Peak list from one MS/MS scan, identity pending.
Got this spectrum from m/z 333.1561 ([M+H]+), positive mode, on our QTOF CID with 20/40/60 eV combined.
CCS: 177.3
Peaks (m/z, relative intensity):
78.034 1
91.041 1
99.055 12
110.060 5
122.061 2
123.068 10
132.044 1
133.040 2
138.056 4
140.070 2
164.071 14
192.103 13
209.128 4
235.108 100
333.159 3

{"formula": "C16H20N4O4", "smiles": "COc1cc(C2OCCCC2NC(=O)Nc2cc(C)on2)ccn1"}
